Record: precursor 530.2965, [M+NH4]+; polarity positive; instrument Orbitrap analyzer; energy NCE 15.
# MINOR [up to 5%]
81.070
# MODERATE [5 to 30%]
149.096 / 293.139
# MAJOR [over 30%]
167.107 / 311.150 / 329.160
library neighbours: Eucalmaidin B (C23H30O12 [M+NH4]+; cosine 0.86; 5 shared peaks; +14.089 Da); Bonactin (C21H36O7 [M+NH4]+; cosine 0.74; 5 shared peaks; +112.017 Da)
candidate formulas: C22H36F4N4O5 (+1.0 ppm), C26H40O10 (+1.0 ppm), C26H39F2N2O4P (+2.2 ppm), C27H42ClFN2O2S (-2.5 ppm); 110 CHNOPSFCl formulas within 5 ppm
formula: C26H40O10
fragments: 329.160 C16H25O7+; 311.150 C16H23O6+; 167.107 C10H15O2+
np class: Terpenoids / Sesquiterpenoids / Germacrane sesquiterpenoids
groups: ester, alcohol, glycoside
smiles: CC(C)(O)C1CC=C(C(=O)OCC2OC(OC(=O)C3=CCC(C(C)(C)O)CC3)C(O)C(O)C2O)CC1
name: Cuniloside B
main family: Myrtaceae
